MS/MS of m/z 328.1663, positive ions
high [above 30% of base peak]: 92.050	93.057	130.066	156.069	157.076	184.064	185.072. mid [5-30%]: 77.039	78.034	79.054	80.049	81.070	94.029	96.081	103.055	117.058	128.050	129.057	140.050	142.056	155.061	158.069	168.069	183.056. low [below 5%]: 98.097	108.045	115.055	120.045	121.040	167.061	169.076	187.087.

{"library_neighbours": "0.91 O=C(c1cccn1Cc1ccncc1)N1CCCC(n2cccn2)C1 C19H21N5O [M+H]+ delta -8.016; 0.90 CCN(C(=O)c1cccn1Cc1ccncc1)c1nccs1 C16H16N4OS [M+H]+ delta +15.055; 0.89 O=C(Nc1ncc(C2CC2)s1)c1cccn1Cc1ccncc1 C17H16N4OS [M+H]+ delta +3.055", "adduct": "[M+H]+", "formula": "C18H21N3O3", "precursor_ion": "C18H22N3O3+", "smiles": "O=C(NC1CCCCC1O)c1ncccc1OCc1ccncc1", "instrument": "Bruker timsTOF Pro 2", "collision_energy": "60 eV", "ccs": "177.8"}
